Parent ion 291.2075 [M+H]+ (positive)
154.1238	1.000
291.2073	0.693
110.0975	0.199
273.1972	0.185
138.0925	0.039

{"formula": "C17H26N2O2", "groups": "amide; phenol; secondary amine; benzene ring; piperidine", "smiles": "CCc1ccc(O)c(NC(=O)CC(C)C2CCCNC2)c1", "instrument": "Bruker timsTOF Pro 2", "collision_energy": "20 eV", "ccs": "177.4"}
